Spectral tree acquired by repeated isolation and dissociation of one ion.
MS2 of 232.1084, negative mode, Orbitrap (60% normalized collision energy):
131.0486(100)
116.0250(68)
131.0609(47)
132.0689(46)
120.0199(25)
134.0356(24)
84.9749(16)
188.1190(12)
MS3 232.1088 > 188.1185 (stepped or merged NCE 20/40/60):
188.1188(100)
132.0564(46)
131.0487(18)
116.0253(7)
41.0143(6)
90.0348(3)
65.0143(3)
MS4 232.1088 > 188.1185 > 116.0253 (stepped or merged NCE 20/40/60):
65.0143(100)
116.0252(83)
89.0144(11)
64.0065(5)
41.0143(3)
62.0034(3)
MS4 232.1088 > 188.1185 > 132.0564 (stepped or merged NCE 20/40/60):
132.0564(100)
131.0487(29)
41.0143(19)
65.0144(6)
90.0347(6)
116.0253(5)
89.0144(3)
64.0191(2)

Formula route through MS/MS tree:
C12H14N3O2- -(CO2)-> C11H14N3- -(C5H12)-> C6H2N3-
C12H14N3O2- -(CO2)-> C11H14N3- -(C4H8)-> C7H6N3-
1. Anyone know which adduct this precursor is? [M-H]-
2. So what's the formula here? C12H15N3O2
3. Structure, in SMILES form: CCC(C)n1ncc2c(C(=O)O)cc(C)nc21
4. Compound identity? 1-(butan-2-yl)-6-methyl-1H-pyrazolo[3,4-b]pyridine-4-carboxylic acid
